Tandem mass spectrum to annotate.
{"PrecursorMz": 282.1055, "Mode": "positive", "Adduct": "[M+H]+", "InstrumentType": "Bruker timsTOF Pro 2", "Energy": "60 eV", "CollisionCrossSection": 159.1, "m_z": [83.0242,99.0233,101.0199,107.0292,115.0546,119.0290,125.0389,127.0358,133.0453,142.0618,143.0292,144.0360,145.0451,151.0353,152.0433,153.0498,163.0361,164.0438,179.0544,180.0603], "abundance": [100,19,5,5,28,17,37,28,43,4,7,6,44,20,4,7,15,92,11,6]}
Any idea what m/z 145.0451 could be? C10H6F+
What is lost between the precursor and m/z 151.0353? C4H9N3O2
Give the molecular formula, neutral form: C13H13F2N3O2
What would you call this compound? 5-(3,4-difluorophenyl)-1-(5-methyl-1,3,4-oxadiazol-2-yl)pyrrolidin-3-ol
Structure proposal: Cc1nnc(N2CC(O)CC2c2ccc(F)c(F)c2)o1
